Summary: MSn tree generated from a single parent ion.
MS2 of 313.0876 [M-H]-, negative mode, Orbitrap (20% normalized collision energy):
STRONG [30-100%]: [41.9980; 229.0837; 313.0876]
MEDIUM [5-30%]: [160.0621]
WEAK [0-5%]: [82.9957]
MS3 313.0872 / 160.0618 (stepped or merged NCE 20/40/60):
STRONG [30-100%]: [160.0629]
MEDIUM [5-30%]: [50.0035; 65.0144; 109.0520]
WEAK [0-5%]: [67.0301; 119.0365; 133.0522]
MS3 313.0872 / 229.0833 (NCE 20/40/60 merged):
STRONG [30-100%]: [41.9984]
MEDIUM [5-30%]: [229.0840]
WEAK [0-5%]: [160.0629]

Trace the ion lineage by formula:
C14H13N6OS-, minus C7H7NOS gives C7H6N5-
C14H13N6OS-, minus C4H4S gives C10H9N6O-
FORMULA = C14H14N6OS
SMILES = O=C(NCCNc1ccc(-n2cccn2)nn1)c1cccs1
